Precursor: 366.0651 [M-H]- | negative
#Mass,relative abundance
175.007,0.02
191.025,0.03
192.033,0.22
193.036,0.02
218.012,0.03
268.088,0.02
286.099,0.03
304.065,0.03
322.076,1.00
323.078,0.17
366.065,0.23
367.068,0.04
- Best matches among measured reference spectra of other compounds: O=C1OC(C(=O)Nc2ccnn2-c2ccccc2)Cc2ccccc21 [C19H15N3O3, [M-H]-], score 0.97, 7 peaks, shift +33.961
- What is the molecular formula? C19H14ClN3O3
- Functional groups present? lactone; amide; benzene ring; pyrazole; aryl chloride
- What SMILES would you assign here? Clc1ccc(-n2nccc2NC(=O)C2Cc3ccccc3C(=O)O2)cc1
- Proper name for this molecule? N-[1-(4-chlorophenyl)-1H-pyrazol-5-yl]-1-oxo-3,4-dihydro-1H-2-benzopyran-3-carboxamide
- Which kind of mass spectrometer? Bruker timsTOF Pro 2
- Energy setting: 20/40/60 eV combined
- Collision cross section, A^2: 179.7
